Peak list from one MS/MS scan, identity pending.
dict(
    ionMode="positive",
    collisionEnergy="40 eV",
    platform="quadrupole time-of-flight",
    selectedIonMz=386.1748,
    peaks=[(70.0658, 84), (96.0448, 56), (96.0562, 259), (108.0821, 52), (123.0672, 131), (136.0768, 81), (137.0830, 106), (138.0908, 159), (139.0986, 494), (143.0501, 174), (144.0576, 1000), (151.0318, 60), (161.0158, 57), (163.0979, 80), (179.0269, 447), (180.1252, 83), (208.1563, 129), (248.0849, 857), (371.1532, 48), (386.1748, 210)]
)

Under [M+H]+, neutral M equals 386.1748 - 1.0073 = 385.1675 Da.
Of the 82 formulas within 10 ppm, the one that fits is C20H24ClN5O (+1.5 ppm, RDBE 11).
Fragment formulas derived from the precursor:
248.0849 C14H15ClNO+, loss of C6H10N4
208.1563 C10H18N5+, loss of C10H7ClO
179.0269 C10H8ClO+, loss of C10H17N5
143.0501 C10H7O+, loss of C10H18ClN5
139.0986 C6H11N4+, loss of C14H14ClNO
138.0908 C8H12NO+, loss of C12H13ClN4
137.0830 C6H9N4+, loss of C14H16ClNO
123.0672 C5H7N4+, loss of C15H18ClNO
96.0562 C4H6N3+, loss of C16H19ClN2O
Explained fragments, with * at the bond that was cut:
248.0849 *C1CCN(C(=O)C2CC2c2ccc(Cl)cc2)C1
208.1563 *N1CCC(N(C)Cc2nccc(N)n2)C1
179.0269 *C(=O)C1CC1c1ccc(Cl)cc1
143.0501 *C(=O)C1CC1c1ccc(*)cc1
Identified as 2-[({1-[2-(4-chlorophenyl)cyclopropanecarbonyl]pyrrolidin-3-yl}(methyl)amino)methyl]pyrimidin-4-amine (C20H24ClN5O); SMILES: CN(Cc1nccc(N)n1)C1CCN(C(=O)C2CC2c2ccc(Cl)cc2)C1
